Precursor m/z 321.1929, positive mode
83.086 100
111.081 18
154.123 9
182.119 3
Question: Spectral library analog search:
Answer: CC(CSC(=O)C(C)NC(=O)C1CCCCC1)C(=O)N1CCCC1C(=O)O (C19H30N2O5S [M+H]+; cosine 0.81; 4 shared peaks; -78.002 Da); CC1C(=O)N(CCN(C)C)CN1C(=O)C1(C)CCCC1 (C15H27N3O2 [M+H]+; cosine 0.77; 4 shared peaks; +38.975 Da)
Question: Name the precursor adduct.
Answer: [M+H]+
Question: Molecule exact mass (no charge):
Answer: 320.1848
Question: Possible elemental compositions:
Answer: C16H24N4O3 (+2.4 ppm), C15H29ClN2O3 (-3.3 ppm), C9H21FN10O2 (+7.3 ppm); 18 CHNOPSFCl formulas within 10 ppm
Question: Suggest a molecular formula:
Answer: C16H24N4O3
Question: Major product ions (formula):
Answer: 154.123 C9H16NO+; 111.081 C7H11O+; 83.086 C6H11+
Question: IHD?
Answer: 7
Question: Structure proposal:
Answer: CC(NC(=O)C1CCCCC1)C(=O)NCc1nc(C2CC2)no1
Question: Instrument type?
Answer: Bruker timsTOF Pro 2
Question: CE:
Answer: 40 eV
Question: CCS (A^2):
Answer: 175.7
